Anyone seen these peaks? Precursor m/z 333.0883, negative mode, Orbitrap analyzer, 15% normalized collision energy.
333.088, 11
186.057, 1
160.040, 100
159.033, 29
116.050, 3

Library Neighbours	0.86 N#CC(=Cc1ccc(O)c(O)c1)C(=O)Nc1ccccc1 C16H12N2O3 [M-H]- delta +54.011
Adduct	[M-H]-
Candidate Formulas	C11H16ClFN6O3 (-0.2 ppm), C19H14N2O4 (+0.7 ppm), C14H17F3N2O2S (-2.1 ppm), C20H15FN2S (+4.7 ppm); 43 CHNOPSFCl formulas within 5 ppm
Formula	C19H14N2O4
Precursor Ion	C19H13N2O4-
Name	phathalic-anhydride L-tryptophan
Smiles	O=C(O)C(Cc1c[nH]c2ccccc12)N1C(=O)c2ccccc2C1=O
